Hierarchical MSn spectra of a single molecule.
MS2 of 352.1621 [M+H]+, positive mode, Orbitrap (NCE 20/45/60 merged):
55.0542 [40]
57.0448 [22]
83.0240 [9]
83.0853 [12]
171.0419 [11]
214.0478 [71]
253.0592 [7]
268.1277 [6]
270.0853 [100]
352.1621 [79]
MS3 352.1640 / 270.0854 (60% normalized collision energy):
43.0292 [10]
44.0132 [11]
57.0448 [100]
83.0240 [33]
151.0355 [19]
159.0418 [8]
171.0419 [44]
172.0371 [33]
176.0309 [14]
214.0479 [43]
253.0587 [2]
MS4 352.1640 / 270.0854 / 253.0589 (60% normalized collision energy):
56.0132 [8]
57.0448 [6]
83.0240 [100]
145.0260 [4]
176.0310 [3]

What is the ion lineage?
C18H21F3N3O+, minus C6H10 gives C12H11F3N3O+, minus H3N gives C12H8F3N2O+
{"formula": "C18H20F3N3O", "smiles": "COc1cc(-c2ccc(C(F)(F)F)cc2)nc(NC2CCCCC2)n1"}
